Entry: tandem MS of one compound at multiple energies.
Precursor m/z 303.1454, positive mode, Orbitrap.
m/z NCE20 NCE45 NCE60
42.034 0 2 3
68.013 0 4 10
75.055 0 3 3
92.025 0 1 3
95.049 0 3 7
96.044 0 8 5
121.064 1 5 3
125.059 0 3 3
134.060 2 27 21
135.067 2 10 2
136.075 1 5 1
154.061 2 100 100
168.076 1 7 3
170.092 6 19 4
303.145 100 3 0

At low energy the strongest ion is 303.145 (C15H19N4O3+), but at high energy 154.061 (C6H8N3O2+) outgrows it.
Q: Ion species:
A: [M+H]+
Q: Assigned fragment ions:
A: 170.092 C7H12N3O2+; 154.061 C6H8N3O2+; 134.060 C8H8NO+
Q: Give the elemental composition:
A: C15H18N4O3
Q: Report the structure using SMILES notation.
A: CCN(N=Cc1ccc(OC)cc1)c1cc(=O)n(C)c(=O)[nH]1
